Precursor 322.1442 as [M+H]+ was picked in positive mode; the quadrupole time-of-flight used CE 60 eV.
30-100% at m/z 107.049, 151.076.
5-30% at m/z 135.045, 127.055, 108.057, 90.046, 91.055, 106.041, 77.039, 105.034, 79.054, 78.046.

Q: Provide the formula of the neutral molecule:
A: C20H19NO3
Q: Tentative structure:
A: COc1ccc(CNC(=O)c2ccc3ccccc3c2)cc1OC
